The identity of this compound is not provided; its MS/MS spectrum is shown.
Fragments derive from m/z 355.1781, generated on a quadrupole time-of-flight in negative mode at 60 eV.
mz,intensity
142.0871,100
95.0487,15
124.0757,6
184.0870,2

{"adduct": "[M-H]-", "formula": "C19H24N4O3", "smiles": "Cc1cc(NC(=O)NC2CCC(C(=O)O)CC2)n(Cc2ccccc2)n1"}
